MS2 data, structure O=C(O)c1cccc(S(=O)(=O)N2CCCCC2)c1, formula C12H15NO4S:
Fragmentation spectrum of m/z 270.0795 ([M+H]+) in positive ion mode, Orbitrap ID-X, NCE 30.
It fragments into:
mz I(rel) Annotation
84.081 100 C5H10N+
85.089 55 C5H11N+
62.018 9
270.080 7 C12H16NO4S+
190.070 6
63.026 4
